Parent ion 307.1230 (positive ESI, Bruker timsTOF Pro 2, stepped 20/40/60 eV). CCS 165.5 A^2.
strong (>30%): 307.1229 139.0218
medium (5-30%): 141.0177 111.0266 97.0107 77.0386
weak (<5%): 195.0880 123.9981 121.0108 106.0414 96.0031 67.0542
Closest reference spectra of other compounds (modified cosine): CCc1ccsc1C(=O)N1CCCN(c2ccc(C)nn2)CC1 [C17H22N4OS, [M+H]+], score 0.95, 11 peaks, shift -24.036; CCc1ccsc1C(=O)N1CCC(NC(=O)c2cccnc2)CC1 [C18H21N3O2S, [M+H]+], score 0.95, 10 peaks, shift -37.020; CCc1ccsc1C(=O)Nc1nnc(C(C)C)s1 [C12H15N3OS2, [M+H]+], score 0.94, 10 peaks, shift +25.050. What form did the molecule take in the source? [M+H]+. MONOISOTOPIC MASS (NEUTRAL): 306.1150. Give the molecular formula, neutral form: C14H18N4O2S. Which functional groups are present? amide, morpholine, thiophene. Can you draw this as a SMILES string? CCc1ccsc1C(=O)N1CCOC(c2nncn2C)C1.
